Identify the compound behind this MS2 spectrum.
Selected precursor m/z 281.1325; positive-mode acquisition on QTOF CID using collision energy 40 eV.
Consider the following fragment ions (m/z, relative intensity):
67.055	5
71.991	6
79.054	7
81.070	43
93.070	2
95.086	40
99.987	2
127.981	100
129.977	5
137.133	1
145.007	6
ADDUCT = [M+H]+
NEUTRAL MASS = 280.1245
FORMULA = C14H20N2O2S
RDBE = 6
SMILES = O=C(NC1CCCCC12CCCC2)c1csc(=O)[nH]1
NAME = 2-oxo-N-{spiro[4.5]decan-6-yl}-2,3-dihydro-1,3-thiazole-4-carboxamide
